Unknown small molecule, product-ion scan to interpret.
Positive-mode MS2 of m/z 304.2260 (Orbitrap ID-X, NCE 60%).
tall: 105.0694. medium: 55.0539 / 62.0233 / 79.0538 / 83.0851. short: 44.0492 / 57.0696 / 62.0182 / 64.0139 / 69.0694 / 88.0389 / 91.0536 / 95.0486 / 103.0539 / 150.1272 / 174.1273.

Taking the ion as [M+H]+, the neutral mass is 304.2260 - 1.0073 = 303.2187 Da.
4 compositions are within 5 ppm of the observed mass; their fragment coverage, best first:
C19H29NO2 -3.6 ppm, 96%
C12H26FN7O +1.4 ppm, 21%
C17H28F3N +4.4 ppm, 19%
C14H30ClN5 -0.8 ppm, 14%
Peak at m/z 62.0233: consistent with CH4NO2+ from C19H29NO2, impossible for C12H26FN7O.
Going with C19H29NO2 here - most fragments fit it, -3.6 ppm off, RDBE 6.
Diagnostic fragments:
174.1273 C12H16N+, loss of C7H14O2
105.0694 C8H9+, loss of C11H21NO2
91.0536 C7H7+, loss of C12H23NO2; benzyl/tropylium
83.0851 C6H11+, loss of C13H19NO2
79.0538 C6H7+, loss of C13H23NO2
62.0233 CH4NO2+, loss of C18H26
55.0539 C4H7+, loss of C15H23NO2
Bond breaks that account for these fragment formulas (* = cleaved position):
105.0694 *C(C)c1ccccc1
91.0536 *C(*)c1ccccc1
83.0851 *CCC(*)C(C)C
79.0538 *c1ccccc1
Note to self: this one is CC1CCC(C(C)C)C(OC(=O)NC(C)c2ccccc2)C1, C19H29NO2.
